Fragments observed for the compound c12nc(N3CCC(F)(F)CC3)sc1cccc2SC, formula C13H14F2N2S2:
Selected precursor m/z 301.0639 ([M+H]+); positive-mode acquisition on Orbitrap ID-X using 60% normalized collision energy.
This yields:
mass/charge: 80.0494 120.0619 135.0138 162.0245 166.9859 189.0481 193.9968 209.0203 214.0562 221.0204 246.0282 257.0012 286.0409 301.0642
int: 4 15 10 6 30 20 14 100 10 31 7 4 14 9
